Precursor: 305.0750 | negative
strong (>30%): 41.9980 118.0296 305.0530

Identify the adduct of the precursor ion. [M-H]-. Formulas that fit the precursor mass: C18H14N2OS (-1.3 ppm), C13H14F4N2S (+2.9 ppm), C14H17ClF2O3 (-3.8 ppm); 29 CHNOPSFCl formulas within 5 ppm. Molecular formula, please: C18H14N2OS. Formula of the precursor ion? C18H13N2OS-. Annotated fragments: 41.9980 CNO-. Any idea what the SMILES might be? CC(=O)Nc1nc(-c2ccc3c(c2)Cc2ccccc2-3)cs1. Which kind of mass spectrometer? Orbitrap ID-X. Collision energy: NCE 45.
